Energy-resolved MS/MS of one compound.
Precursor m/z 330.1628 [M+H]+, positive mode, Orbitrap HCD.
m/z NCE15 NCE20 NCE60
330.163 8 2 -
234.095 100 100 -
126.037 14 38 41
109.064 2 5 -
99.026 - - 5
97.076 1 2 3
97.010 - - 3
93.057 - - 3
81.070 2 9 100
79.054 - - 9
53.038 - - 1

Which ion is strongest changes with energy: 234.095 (C13H16NOS+) at the low end, 81.070 (C6H9+) at the high end.
Question: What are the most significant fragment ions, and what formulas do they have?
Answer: 234.095 C13H16NOS+; 126.037 C6H8NS+; 81.070 C6H9+
Question: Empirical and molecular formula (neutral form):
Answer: C18H23N3OS
Question: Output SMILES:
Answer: Cc1cc(C)n(C(CNC(=O)C2CC=CCC2)c2cccs2)n1
